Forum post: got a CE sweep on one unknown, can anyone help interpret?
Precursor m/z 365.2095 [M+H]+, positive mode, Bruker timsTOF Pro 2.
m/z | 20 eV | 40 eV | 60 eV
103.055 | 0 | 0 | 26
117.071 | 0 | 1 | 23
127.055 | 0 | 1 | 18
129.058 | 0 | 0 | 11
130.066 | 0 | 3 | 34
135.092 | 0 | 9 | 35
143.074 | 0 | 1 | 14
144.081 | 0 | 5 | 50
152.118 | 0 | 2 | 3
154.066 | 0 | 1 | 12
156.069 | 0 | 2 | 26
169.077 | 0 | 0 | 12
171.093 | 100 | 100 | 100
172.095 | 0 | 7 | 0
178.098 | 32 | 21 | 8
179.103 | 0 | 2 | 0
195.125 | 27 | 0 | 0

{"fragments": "195.125 C9H15N4O+; 178.098 C9H12N3O+; 171.093 C11H11N2+; 169.077 C11H9N2+; 156.069 C10H8N2+; 154.066 C11H8N+; 135.092 C8H11N2+; 130.066 C9H8N+", "formula": "C20H24N6O", "smiles": "c1(C2CCN(C(=O)NC(C)c3ccc(-n4cccn4)cc3)CC2)ccn[nH]1"}
